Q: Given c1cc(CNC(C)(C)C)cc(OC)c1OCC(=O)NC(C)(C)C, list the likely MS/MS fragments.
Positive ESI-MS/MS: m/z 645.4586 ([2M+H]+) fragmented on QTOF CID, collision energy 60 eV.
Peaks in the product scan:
[69.0695, 3] [71.0869, 2]
[72.0822, 6] [97.0656, 10]
[114.0919, 100] [137.0623, 3]
[194.0809, 9] [250.1444, 85]
Ion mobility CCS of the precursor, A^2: 260.2
